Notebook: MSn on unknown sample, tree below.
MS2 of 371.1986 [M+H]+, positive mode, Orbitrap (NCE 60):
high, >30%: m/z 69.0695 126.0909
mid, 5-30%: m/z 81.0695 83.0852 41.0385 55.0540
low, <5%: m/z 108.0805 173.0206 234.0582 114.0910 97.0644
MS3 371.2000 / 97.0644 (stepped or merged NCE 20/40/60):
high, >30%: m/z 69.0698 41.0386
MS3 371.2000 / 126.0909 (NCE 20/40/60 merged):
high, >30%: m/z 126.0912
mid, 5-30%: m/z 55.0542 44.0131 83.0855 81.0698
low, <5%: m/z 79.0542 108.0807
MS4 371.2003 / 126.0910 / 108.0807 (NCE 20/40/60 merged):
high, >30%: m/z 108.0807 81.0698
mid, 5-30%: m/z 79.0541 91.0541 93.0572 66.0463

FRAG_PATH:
C18H31N2O4S+, minus C12H22N2O3S gives C6H9O+
C18H31N2O4S+, minus C11H19NO3S gives C7H12NO+, minus H2O gives C7H10N+
formula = C18H30N2O4S
smiles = O=C(NC1CCC(C(=O)NS(=O)(=O)CC2CCC2)CC1)C1CCCC1
